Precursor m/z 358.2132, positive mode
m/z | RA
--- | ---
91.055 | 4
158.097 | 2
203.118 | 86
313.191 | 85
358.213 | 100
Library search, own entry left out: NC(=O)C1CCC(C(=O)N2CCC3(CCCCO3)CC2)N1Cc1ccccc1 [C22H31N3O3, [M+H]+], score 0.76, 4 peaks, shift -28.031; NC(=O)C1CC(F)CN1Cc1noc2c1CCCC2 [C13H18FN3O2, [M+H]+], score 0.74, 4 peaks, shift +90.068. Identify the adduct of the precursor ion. [M+H]+. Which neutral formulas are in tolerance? C20H27N3O3 (+1.9 ppm), C12H32ClN7OS (-5.1 ppm), C14H32ClN3O5 (+8.0 ppm), C15H25F2N7O (-8.2 ppm), C17H28F5NO (-8.9 ppm); 41 CHNOPSFCl formulas within 10 ppm. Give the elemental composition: C20H27N3O3. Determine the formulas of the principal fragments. 313.191 C19H25N2O2+, 203.118 C12H15N2O+, 91.055 C7H7+. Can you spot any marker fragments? 91.055 = benzyl/tropylium. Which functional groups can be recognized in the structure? amide, tertiary amine, benzene ring, pyrrolidine. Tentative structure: NC(=O)C1CCC(C(=O)N2CCOCC3(CC3)C2)N1Cc1ccccc1. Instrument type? Bruker timsTOF Pro 2. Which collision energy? 20 eV. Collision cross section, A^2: 183.0.
